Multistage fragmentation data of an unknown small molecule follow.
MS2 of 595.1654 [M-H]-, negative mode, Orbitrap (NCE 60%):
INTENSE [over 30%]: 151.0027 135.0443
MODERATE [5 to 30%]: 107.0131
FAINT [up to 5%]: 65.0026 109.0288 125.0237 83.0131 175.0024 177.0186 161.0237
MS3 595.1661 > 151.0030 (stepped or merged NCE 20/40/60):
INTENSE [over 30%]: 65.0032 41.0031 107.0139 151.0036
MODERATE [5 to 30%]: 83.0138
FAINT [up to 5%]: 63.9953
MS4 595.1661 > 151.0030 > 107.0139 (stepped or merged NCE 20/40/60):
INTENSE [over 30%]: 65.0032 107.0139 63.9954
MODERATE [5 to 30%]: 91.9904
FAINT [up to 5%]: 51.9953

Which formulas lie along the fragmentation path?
C27H31O15- -(C20H28O11)-> C7H3O4- -(CO2)-> C6H3O2-
Q: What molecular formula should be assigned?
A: C27H32O15
Q: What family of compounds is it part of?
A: Phenylpropanoids and polyketides / Flavonoids
Q: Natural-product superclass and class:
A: Shikimates and Phenylpropanoids / Flavonoids
Q: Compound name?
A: Neoeriocitrin
Q: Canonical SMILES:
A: CC1OC(OC2C(Oc3cc(O)c4c(c3)OC(c3ccc(O)c(O)c3)CC4=O)OC(CO)C(O)C2O)C(O)C(O)C1O
